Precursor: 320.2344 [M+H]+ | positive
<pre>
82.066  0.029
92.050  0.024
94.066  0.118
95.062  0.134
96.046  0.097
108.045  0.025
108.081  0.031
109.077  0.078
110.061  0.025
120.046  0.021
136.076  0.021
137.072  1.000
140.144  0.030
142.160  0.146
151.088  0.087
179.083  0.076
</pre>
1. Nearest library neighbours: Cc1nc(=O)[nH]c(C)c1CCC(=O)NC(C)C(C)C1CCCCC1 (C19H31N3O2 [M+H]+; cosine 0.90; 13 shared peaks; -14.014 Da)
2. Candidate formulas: C17H34ClNO2 (-2.1 ppm), C18H29N3O2 (+3.6 ppm), C13H30ClN7 (+6.3 ppm); 10 CHNOPSFCl formulas within 10 ppm
3. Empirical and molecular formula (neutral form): C18H29N3O2
4. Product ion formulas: 142.160 C9H20N+; 137.072 C7H9N2O+; 96.046 C5H6NO+; 95.062 C5H7N2+; 94.066 C6H8N+
5. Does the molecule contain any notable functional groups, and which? amide; piperidine; pyrimidine
6. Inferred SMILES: Cc1nc(=O)[nH]c(C)c1CCC(=O)N1CCC(C(C)(C)C)CC1
7. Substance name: 5-[3-(4-tert-butylpiperidin-1-yl)-3-oxopropyl]-4,6-dimethyl-1,2-dihydropyrimidin-2-one
8. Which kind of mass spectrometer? Bruker timsTOF Pro 2
9. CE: 60 eV
10. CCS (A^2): 187.1
